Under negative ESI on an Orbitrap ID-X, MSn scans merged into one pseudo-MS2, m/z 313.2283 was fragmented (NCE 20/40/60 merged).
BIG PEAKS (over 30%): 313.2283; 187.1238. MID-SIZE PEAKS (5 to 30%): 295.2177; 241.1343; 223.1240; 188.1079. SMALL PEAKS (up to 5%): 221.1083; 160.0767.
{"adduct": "[M-H]-", "neutral_mass": "314.2358", "candidate_formulas": "C10H28F2N8O (+0.5 ppm), C20H30N2O (-0.8 ppm), C15H30F4N2 (+3.4 ppm), C13H27FN8 (+4.2 ppm), C17H31FN2O2 (-4.4 ppm)", "formula": "C20H30N2O", "precursor_ion": "C20H29N2O-", "fragments": "295.2177 C20H27N2-; 223.1240 C15H15N2-; 187.1238 C12H15N2-", "neutral_losses": "H2O (water) to 295.2177", "class": "Organonitrogen compounds / N-arylamides", "smiles": "CCCC(CCC)C(=O)Nc1c2c(nc3c1CCC3)CCCC2", "name": "N-{1H,2H,3H,5H,6H,7H,8H-CYCLOPENTA[B]QUINOLIN-9-YL}-2-PROPYLPENTANAMIDE"}
